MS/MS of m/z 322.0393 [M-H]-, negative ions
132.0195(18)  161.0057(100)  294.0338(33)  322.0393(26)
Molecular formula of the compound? C15H9N5O2S. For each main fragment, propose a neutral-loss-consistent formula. 161.0057 C9H5OS-. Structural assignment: O=C(Nc1cccn2nnnc12)c1cc2ccccc2c(=O)s1. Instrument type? Orbitrap ID-X. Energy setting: NCE 20%.
